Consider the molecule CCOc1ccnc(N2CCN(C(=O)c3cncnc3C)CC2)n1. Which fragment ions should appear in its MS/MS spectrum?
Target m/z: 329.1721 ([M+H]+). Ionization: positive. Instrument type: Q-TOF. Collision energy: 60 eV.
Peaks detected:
66.034: 4 [C4H4N+]
93.045: 76 [C5H5N2+]
94.029: 5 [C5H4NO+]
95.025: 7 [C4H3N2O+]
96.045: 5 [C5H6NO+]
108.056: 2 [C5H6N3+]
112.051: 2
121.040: 100 [C6H5N2O+]
124.052: 3 [C5H6N3O+]
136.051: 7 [C6H6N3O+]
138.067: 25 [C6H8N3O+]
162.067: 2 [C8H8N3O+]
164.083: 5 [C8H10N3O+]
